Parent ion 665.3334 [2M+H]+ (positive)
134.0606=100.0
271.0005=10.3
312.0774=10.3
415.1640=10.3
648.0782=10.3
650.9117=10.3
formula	C20H20N4O
rdbe	13
smiles	CCCCc1nc2c3ccccc3n(Cc3ccccc3)c(=O)n2n1
instrument	Bruker timsTOF Pro 2
collision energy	60 eV
ccs	252.4
